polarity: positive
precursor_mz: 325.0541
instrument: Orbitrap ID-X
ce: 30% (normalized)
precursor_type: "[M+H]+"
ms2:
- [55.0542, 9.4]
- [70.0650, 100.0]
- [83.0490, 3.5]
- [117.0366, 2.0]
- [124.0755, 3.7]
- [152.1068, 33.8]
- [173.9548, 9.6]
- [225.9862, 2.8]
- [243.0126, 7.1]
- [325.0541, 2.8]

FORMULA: C14H17BrN2O2
SMILES: O=C(C1CCC1)N1CCC(Oc2ccc(Br)cn2)C1
